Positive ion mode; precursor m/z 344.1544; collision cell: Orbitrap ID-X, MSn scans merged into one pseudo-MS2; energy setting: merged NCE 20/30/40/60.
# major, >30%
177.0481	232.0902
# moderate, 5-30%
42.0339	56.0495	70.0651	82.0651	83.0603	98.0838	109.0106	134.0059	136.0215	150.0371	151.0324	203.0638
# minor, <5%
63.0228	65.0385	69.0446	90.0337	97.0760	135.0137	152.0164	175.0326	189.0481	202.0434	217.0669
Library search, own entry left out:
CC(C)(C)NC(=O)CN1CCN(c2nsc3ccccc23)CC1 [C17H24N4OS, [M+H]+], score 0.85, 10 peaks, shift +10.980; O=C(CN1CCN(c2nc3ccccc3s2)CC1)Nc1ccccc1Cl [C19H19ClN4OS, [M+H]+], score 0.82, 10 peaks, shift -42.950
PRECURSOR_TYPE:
[M+H]+
Elemental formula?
C17H21N5OS
Structure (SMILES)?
CC(C)c1noc(CN2CCN(c3nsc4ccccc34)CC2)n1
